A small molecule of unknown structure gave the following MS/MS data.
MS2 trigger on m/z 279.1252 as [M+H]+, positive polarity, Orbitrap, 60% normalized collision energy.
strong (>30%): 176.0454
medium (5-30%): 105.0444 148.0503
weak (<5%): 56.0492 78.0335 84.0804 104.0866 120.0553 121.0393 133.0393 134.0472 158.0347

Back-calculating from [M+H]+, 279.1252 - 1.0073 yields a neutral mass of 278.1179 Da.
At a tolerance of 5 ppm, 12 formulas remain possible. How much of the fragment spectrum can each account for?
C13H15FN4O2 +0.1 ppm, 100%
C14H19N2O2P -1.8 ppm, 13%
C10H19ClF4N2 +2.3 ppm, 70%
C8H16ClFN8 +3.1 ppm, 89%
C16H14N4O +4.2 ppm, 30%
Fragment-based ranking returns C13H15FN4O2; error = +0.1 ppm, RDBE = 8.
Subformula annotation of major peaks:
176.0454 C8H6N3O2+, loss of C5H10FN
148.0503 C7H6N3O+, loss of C6H10FNO
134.0472 C7H6N2O+, loss of C6H10FN2O
121.0393 C6H5N2O+, loss of C7H11FN2O
105.0444 C6H5N2+, loss of C7H11FN2O2
Pieces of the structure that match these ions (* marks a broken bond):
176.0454 *C(=O)Nc1cnc2c(c1)CNC2=O
148.0503 *Nc1cnc2c(c1)CNC2=O
134.0472 *c1cnc2c(c1)CNC2=O
It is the C13H15FN4O2 compound drawn as O=C1NCc2cc(NC(=O)N3CCCC(F)C3)cnc21.
